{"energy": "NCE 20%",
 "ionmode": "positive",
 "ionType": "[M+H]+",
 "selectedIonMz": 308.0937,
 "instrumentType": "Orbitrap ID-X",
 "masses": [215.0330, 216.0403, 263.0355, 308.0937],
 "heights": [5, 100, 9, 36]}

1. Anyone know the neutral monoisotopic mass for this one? 307.0865
2. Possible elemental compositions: C16H18FNS2 (-0.2 ppm), C12H15F2NO6 (-1.0 ppm), C15H14FNO5 (+2.7 ppm), C18H14ClN3 (-3.9 ppm), C15H17NO4S (-4.6 ppm); 24 CHNOPSFCl formulas within 5 ppm
3. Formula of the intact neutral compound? C16H18FNS2
4. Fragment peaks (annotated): 263.0355 C14H12FS2+; 216.0403 C13H9FS+; 215.0330 C13H8FS+
5. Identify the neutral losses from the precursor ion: C2H7N (dimethylamine or ethylamine) to 263.0355
6. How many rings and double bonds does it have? 8
7. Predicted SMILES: CSc1ccc(Sc2ccc(F)cc2CN(C)C)cc1
8. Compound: N-(5-fluoro-2-{[4-(methylsulfanyl)phenyl]sulfanyl}benzyl)-N,N-dimethylamine
